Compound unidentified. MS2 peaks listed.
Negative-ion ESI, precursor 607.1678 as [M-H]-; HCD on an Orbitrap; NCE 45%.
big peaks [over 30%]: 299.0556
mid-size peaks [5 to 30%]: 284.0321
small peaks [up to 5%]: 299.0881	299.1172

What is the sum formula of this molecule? C28H32O15
Chemical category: Phenylpropanoids and polyketides / Flavonoids
Notes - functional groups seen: phenol; alcohol; methoxy; glycoside; benzene ring
Compound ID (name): Neodiosmin
Q: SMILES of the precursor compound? COc1ccc(-c2cc(=O)c3c(O)cc(OC4OC(CO)C(O)C(O)C4OC4OC(C)C(O)C(O)C4O)cc3o2)cc1O
